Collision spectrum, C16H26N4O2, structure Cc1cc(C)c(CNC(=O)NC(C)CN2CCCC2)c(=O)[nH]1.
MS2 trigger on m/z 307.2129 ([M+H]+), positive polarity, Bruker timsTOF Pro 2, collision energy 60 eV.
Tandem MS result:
(70.0666) 2.5 = C4H8N+
(79.0552) 2.8 = C6H7+
(80.0508) 2.0 = C5H6N+
(84.0818) 2.5 = C5H10N+
(91.0554) 3.4
(92.0503) 5.5 = C6H6N+
(93.0587) 22.3 = C6H7N+
(97.0895) 5.3 = C6H11N+
(101.0721) 5.4 = C4H9N2O+
(106.0669) 2.8 = C7H8N+
(107.0733) 3.4 = C7H9N+
(108.0819) 51.5 = C7H10N+
(110.0972) 11.6 = C7H12N+
(112.1132) 69.9 = C7H14N+
(113.0719) 5.7 = C5H9N2O+
(136.0766) 100.0 = C8H10NO+
(155.1185) 9.1 = C8H15N2O+
